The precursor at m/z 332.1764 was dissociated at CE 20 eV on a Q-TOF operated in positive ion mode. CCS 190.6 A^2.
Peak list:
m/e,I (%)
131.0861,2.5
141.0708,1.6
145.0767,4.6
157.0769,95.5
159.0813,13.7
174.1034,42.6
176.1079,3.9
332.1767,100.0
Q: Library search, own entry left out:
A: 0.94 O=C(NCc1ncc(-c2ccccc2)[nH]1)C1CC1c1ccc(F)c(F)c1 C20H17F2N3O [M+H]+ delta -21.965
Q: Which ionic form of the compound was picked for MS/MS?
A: [M+H]+
Q: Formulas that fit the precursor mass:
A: C9H24F2N7O2P (-1.8 ppm), C21H21N3O (+2.0 ppm), C20H26ClNO (-3.5 ppm), C16H21F4N3 (+5.9 ppm), C10H27ClFN7S (-9.1 ppm); 35 CHNOPSFCl formulas within 10 ppm
Q: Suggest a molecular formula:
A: C21H21N3O
Q: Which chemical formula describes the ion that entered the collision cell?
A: C21H22N3O+
Q: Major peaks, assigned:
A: 176.1079 C11H14NO+; 174.1034 C10H12N3+; 159.0813 C11H11O+; 157.0769 C10H9N2+; 145.0767 C9H9N2+
Q: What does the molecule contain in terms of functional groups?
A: amide, benzene ring, imidazole
Q: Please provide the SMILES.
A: Cc1ccccc1C1CC1C(=O)NCc1ncc(-c2ccccc2)[nH]1
